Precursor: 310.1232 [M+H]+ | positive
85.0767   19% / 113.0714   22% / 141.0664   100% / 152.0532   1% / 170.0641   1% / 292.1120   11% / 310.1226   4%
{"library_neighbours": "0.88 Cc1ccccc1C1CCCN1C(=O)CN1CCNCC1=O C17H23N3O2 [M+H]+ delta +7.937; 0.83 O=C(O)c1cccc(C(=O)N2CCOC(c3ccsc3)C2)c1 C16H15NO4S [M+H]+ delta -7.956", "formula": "C14H19N3O3S", "precursor_ion": "C14H20N3O3S+", "fragments": "292.1120 C14H18N3O2S+, 141.0664 C6H9N2O2+, 113.0714 C5H9N2O+, 85.0767 C4H9N2+", "neutral_losses": "H2O (water) to 292.1120", "smiles": "O=C1CNCCN1CC(=O)N1CCOC(c2cccs2)C1", "instrument": "Bruker timsTOF Pro 2", "collision_energy": "20 eV", "ccs": "168.7"}
